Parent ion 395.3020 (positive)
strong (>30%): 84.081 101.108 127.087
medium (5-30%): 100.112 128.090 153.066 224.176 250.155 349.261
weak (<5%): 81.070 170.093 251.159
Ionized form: [M+H]+. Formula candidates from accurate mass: C21H38N4O3 (+0.8 ppm), C20H42O7 (+4.2 ppm), C21H41ClF2N2 (+5.3 ppm), C17H34N10O (+7.7 ppm), C16H36F2N8O (-8.3 ppm); 21 CHNOPSFCl formulas within 10 ppm. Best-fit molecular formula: C21H38N4O3. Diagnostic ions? 84.081 = tetrahydropyridinium (piperidine type). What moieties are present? urea, piperidine. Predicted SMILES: CCOC1CCCCC1NC(=O)N1CCC(NC(=O)NC2CCCCC2)CC1. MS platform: Bruker timsTOF Pro 2. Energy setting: 40 eV. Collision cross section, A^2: 202.2.
